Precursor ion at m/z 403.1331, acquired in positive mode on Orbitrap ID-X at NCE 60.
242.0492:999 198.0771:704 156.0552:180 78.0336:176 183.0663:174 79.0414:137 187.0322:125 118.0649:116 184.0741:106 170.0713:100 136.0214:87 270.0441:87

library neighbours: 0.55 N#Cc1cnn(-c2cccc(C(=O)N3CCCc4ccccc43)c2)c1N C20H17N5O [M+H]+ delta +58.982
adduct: [M+H]+
candidate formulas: C15H25F3N2O3S2 (-0.1 ppm), C12H21ClF6N4O2 (+0.3 ppm), C21H18N6OS (-1.1 ppm), C17H29ClF2O2S2 (-1.8 ppm); 88 CHNOPSFCl formulas within 5 ppm
formula: C21H18N6OS
precursor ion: C21H19N6OS+
fragments: 242.0492 C11H8N5S+, 198.0771 C10H8N5+, 118.0649 C8H8N+, 79.0414 C5H5N+, 78.0336 C5H4N+
smiles: n1cccc(-c2ccc3nnc(SCC(=O)N4CCCc5ccccc54)n3n2)c1
